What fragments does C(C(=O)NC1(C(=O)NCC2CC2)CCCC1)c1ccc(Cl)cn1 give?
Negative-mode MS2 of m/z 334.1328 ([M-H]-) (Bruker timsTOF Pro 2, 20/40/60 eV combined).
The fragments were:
126.012 73 C6H5ClN-
181.135 37 C10H17N2O-
207.114 100 C11H15N2O2-
334.135 2 C17H21ClN3O2-
